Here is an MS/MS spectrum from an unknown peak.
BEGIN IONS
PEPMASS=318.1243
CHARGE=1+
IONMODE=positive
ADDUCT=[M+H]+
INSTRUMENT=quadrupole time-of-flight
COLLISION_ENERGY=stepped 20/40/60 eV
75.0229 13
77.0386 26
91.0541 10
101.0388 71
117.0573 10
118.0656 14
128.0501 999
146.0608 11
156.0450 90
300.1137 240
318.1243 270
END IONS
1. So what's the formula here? C19H15N3O2
2. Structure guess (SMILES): O=C1CCc2cc(NC(=O)c3ccc4ccccc4n3)ccc2N1
